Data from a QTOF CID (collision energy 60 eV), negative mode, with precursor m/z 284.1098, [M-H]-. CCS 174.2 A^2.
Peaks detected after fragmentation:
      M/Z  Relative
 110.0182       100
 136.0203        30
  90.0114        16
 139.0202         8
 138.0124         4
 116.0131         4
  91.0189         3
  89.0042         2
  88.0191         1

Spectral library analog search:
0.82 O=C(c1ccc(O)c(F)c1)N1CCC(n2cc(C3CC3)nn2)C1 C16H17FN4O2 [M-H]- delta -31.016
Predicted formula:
C17H16FNO2
Compound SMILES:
c1cc(C(=O)N2CC(Cc3ccccc3)C2)c(F)cc1O
